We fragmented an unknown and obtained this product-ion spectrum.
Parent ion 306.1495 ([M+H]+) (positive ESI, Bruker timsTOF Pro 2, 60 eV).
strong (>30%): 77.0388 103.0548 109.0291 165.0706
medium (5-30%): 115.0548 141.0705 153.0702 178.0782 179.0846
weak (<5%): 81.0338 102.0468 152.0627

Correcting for [M+H]+, the parent compound comes out at 306.1495 - 1.0073 = 305.1422 Da.
My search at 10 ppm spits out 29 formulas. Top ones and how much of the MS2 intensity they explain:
C11H21FN5O2P +1.7 ppm, 89%
C20H19NO2 +2.1 ppm, 97%
C10H17F2N7O2 +3.4 ppm, 90%
Formula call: C20H19NO2 | +2.1 ppm | RDBE 12
Main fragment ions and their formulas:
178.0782 C14H10+, loss of C6H10NO2
165.0706 C13H9+, loss of C7H11NO2
109.0291 C6H5O2+, loss of C14H15N
103.0548 C8H7+, loss of C12H13NO2
77.0388 C6H5+, loss of C14H15NO2; phenyl
Everything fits Cc1ccoc1C(=O)NCC(c1ccccc1)c1ccccc1, a C20H19NO2 molecule.
